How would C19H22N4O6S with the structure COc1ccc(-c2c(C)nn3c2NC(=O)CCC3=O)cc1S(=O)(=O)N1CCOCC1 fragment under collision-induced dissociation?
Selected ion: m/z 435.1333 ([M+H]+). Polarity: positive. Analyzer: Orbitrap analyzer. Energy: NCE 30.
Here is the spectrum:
strong (>30%): 256.1081 [C14H14N3O2+] 284.1031 [C15H14N3O3+]
medium (5-30%): 86.0598 [C4H8NO+] 238.0974 [C14H12N3O+] 285.1109 302.1137 435.1328 [C19H23N4O6S+]
weak (<5%): 200.0818 [C11H10N3O+] 266.0924 [C15H12N3O2+] 350.0800 [C15H16N3O5S+] 366.0750
